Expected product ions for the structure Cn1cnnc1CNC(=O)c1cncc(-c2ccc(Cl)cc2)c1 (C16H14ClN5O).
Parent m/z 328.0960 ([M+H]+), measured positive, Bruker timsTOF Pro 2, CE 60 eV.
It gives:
>30%: 126.047; 152.050; 153.058; 161.016; 188.027. 5-30%: 125.040; 162.012; 180.055.
